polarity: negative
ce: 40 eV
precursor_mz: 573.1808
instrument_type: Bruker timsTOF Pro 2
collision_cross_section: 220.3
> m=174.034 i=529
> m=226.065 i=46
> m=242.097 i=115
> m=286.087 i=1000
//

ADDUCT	[2M-H]-
FORMULA	C11H17N3O4S
NAME	2-[1-(1,2-dimethyl-1H-imidazole-4-sulfonamido)cyclobutyl]acetic acid
SMILES	n1(C)cc(S(=O)(=O)NC2(CC(=O)O)CCC2)nc1C
